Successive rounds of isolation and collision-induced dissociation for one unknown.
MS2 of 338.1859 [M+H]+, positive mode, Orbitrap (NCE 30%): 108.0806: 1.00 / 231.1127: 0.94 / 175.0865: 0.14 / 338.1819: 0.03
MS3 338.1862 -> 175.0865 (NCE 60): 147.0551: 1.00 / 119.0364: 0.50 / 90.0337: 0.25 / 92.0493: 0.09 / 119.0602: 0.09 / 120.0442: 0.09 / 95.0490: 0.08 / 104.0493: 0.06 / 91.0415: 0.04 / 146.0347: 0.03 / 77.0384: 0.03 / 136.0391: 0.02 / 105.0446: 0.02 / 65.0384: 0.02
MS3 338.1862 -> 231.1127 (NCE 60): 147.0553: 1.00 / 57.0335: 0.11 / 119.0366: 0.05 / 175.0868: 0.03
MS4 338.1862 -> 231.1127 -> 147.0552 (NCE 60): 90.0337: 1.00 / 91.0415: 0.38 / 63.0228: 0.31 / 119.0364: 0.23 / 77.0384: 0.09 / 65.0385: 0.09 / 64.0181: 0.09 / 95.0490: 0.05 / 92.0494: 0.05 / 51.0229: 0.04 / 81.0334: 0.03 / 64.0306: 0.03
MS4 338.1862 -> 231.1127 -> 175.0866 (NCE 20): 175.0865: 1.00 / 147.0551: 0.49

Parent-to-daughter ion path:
C20H24N3O2+ -(C10H13NO)-> C10H11N2O+
C20H24N3O2+ -(C7H9N)-> C13H15N2O2+ -(C5H8O)-> C8H7N2O+
C20H24N3O2+ -(C7H9N)-> C13H15N2O2+ -(C3H4O)-> C10H11N2O+
Question: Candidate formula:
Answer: C20H23N3O2
Question: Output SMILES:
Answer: CCC(=O)N1CCCc2ccc(NC(=O)Nc3cccc(C)c3)cc21
